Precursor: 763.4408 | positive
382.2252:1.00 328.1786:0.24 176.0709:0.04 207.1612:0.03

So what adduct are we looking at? [2M+H]+. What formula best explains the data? C21H27N5O2. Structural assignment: O=C(c1ccc(OCC2CC2)nc1)N1CCC(c2nnc3n2CCCC3)CC1. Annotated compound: 2-(cyclopropylmethoxy)-5-(4-{5H,6H,7H,8H-[1,2,4]triazolo[4,3-a]pyridin-3-yl}piperidine-1-carbonyl)pyridine. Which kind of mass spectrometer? Bruker timsTOF Pro 2. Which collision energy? 20/40/60 eV combined. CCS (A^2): 276.6.
